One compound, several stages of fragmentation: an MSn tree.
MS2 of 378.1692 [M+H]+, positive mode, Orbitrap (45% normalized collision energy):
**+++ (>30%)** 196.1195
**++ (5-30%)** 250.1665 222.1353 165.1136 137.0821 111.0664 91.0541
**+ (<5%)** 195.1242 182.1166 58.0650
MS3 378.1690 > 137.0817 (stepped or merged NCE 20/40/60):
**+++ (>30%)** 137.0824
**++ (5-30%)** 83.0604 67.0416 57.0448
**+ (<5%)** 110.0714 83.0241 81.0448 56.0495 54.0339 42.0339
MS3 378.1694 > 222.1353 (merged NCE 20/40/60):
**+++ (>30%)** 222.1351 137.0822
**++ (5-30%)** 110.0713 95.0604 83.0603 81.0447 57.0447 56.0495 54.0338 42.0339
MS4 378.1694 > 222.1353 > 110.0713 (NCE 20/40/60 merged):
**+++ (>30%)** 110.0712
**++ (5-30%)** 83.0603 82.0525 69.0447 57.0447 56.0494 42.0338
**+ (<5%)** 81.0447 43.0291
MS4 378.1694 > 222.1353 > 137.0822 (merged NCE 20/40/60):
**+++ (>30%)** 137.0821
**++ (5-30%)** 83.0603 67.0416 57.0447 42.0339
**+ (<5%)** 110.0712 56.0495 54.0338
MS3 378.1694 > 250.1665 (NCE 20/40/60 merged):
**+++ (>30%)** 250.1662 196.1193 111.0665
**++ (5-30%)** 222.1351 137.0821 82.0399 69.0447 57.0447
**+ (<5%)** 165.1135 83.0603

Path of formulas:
C18H25ClN5O2+ -(C12H16ClNO2)-> C6H9N4+
C18H25ClN5O2+ -(C8H9ClO)-> C10H16N5O+ -(C4H7NO)-> C6H9N4+
C18H25ClN5O2+ -(C6H5ClO)-> C12H20N5O+
FORMULA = C18H24ClN5O2
SMILES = CC(C)NC(=O)c1nnc(N2CCC(Oc3ccccc3Cl)CC2)n1C
